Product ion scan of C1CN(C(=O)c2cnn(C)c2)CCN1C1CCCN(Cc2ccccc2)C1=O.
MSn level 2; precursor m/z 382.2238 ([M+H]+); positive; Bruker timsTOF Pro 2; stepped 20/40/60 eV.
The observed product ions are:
tall (above 30% of base peak): [109.040 [C5H5N2O+], 382.225 [C21H28N5O2+]]
medium (5-30%): [160.113 [C11H14N+], 91.054 [C7H7+], 152.082 [C7H10N3O+], 247.156 [C13H19N4O+], 178.098 [C9H12N3O+]]
short (below 5%): [272.176 [C16H22N3O+]]
